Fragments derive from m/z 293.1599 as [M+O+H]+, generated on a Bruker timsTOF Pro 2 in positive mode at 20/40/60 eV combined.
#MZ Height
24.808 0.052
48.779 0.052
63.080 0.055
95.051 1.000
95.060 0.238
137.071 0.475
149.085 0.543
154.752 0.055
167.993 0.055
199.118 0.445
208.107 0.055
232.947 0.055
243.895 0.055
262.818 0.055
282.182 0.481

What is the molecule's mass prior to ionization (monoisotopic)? 276.1586. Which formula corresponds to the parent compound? C14H20N4O2. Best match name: 4-[(3S,4S)-4-methoxy-1-[(5-methylfuran-2-yl)methyl]pyrrolidin-3-yl]-1-methyl-1H-1,2,3-triazole. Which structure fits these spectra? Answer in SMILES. COC1CN(Cc2ccc(C)o2)CC1c1cn(C)nn1.
